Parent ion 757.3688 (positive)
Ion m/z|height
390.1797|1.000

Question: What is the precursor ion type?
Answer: [2M+Na]+
Question: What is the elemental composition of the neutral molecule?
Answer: C21H25N3O3
Question: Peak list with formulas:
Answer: 390.1797 C21H25N3NaO3+
Question: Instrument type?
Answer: Bruker timsTOF Pro 2
Question: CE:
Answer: 20 eV
Question: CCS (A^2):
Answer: 272.7
